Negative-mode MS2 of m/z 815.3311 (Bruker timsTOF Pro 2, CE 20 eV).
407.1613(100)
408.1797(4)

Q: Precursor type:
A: [2M-H]-
Q: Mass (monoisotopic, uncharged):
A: 408.1685
Q: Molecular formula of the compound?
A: C23H24N2O5
Q: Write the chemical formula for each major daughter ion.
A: 407.1613 C23H23N2O5-
